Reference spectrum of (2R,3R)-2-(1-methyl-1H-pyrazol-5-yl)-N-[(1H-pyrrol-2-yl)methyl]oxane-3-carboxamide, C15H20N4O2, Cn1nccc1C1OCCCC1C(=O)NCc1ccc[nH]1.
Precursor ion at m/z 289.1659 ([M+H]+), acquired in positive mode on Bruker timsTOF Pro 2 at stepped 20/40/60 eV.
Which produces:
80.0501 38 C5H6N+
83.0609 4 C4H7N2+
95.0611 10 C5H7N2+
121.0765 5 C7H9N2+
128.0711 4 C6H10NO2+
138.0669 4 C6H8N3O+
147.0923 6 C9H11N2+
149.1081 5 C9H13N2+
167.1186 21 C9H15N2O+
193.0984 11 C10H13N2O2+
210.1248 100 C10H16N3O2+
289.1664 4 C15H21N4O2+
Collision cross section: 159.4
